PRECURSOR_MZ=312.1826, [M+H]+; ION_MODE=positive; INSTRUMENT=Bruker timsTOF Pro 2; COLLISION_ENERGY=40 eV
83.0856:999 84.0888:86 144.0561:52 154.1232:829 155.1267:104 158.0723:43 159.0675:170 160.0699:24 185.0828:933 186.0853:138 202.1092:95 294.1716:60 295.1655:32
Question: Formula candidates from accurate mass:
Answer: C17H21N5O (+2.3 ppm), C13H29NO5S (-4.2 ppm), C14H31ClNO2P (-8.9 ppm), C11H26ClN5O3 (+9.3 ppm); 21 CHNOPSFCl formulas within 10 ppm
Question: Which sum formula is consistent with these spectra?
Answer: C17H21N5O
Question: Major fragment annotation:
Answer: 185.0828 C10H9N4+, 154.1232 C9H16NO+, 83.0856 C6H11+
Question: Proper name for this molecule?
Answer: N-[2-({3-cyanoimidazo[1,2-a]pyridin-2-yl}amino)ethyl]cyclohexanecarboxamide
Question: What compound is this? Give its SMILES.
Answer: N#Cc1c(NCCNC(=O)C2CCCCC2)nc2ccccn12
